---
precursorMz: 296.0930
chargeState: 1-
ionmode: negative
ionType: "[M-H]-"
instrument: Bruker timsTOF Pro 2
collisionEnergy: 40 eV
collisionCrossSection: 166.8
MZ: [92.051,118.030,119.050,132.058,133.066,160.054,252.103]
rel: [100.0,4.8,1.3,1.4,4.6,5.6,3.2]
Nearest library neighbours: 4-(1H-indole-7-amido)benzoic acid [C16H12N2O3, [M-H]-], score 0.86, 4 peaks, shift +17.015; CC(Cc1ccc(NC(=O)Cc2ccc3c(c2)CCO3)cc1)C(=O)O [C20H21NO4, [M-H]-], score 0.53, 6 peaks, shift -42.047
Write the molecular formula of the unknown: C17H15NO4
Degrees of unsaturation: 11
Structure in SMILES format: O=C(Cc1ccc2c(c1)CCO2)Nc1ccc(C(=O)O)cc1
